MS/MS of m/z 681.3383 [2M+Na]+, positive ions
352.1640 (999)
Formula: C18H23N3O3
Instrument: Bruker timsTOF Pro 2
Collision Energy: stepped 20/40/60 eV
Ccs: 267.5
